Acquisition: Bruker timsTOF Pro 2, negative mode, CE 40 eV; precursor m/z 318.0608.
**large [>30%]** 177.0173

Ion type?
[M-H]-
Possible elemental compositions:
C16H14FNO3S (+0.7 ppm), C9H20ClFN3O2PS (-1.8 ppm), C10H15FN5O2PS (+4.0 ppm), C11H10ClN9O (-5.0 ppm); 67 CHNOPSFCl formulas within 10 ppm
What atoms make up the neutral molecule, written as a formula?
C16H14FNO3S
Ion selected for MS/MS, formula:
C16H13FNO3S-
What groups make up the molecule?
carboxylic acid; amide; benzene ring; pyrrolidine; thiophene; aryl fluoride
What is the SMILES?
C1CN(C(=O)c2ccc(-c3ccc(F)cc3)s2)CC1C(=O)O
Which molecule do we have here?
1-[5-(4-fluorophenyl)thiophene-2-carbonyl]pyrrolidine-3-carboxylic acid
